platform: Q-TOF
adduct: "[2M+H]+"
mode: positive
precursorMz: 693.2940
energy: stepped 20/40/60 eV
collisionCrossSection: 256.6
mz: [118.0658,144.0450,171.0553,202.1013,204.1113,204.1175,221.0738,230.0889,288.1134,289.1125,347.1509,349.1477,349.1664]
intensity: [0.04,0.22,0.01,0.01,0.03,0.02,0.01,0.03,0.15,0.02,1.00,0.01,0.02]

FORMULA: C20H18N4O2
FRAGMENTS: 347.1509 C20H19N4O2+; 288.1134 C18H14N3O+; 144.0450 C9H6NO+; 118.0658 C8H8N+
GROUPS: amide; benzene ring; indole
SMILES: CNC(=O)Cn1ccc2ccc(NC(=O)c3ccc4cc[nH]c4c3)cc21
